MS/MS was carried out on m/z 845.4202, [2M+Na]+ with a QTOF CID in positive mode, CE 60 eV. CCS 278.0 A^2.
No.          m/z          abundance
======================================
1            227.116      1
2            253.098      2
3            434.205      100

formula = C23H29N3O4
precursor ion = C46H58N6NaO8+
fragments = 434.205 C23H29N3NaO4+
smiles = c1cc(CCNC(=O)NC2CCN(C(=O)c3ccccc3)CC2)cc(OC)c1OC
